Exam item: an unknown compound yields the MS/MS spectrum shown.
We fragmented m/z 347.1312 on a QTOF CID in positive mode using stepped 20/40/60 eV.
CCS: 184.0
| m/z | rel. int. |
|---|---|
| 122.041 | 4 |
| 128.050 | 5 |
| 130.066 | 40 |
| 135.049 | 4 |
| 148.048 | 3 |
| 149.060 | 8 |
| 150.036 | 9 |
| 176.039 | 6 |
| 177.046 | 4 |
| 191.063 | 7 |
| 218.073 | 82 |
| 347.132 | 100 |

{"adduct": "[M+H]+", "formula": "C20H15FN4O", "smiles": "C(=O)(Nc1c(-c2ccc(F)cc2)ncn1C)c1nccc2ccccc12", "name": "N-[4-(4-fluorophenyl)-1-methyl-1H-imidazol-5-yl]isoquinoline-1-carboxamide"}
